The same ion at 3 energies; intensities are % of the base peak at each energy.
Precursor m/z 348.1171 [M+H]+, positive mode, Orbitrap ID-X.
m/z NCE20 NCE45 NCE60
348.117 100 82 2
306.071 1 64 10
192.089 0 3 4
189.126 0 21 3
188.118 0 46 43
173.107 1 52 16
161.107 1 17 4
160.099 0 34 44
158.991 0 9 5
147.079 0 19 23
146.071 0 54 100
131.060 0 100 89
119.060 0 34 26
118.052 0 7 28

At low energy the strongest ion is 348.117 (C17H19FN3O2S+), but at high energy 146.071 (C8H8N3+) outgrows it.
Write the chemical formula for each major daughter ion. 306.071 C14H13FN3O2S+; 189.126 C11H15N3+; 188.118 C11H14N3+; 173.107 C11H13N2+; 161.107 C10H13N2+; 160.099 C10H12N2+; 147.079 C8H9N3+; 146.071 C8H8N3+. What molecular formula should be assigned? C17H18FN3O2S. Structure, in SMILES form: CCCn1cnc2cc(CNS(=O)(=O)c3ccc(F)cc3)ccc21. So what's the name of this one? 4-FLUORO-N-[(1-PROPYL-1H-1,3-BENZODIAZOL-5-YL)METHYL]BENZENE-1-SULFONAMIDE.
